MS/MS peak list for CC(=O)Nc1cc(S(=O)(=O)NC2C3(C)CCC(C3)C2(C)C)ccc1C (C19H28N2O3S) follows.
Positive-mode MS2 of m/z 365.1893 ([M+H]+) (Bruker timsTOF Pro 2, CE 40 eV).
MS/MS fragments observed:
strong (>30%): 81.070 [C6H9+] 95.086 [C7H11+] 137.133 [C10H17+] 148.077 [C9H10NO+]
medium (5-30%): 67.055 [C5H7+] 79.054 [C6H7+] 106.066 [C7H8N+] 107.049 120.082 [C8H10N+] 135.117 [C10H15+]
weak (<5%): 93.071 [C7H9+] 212.038 [C9H10NO3S+]
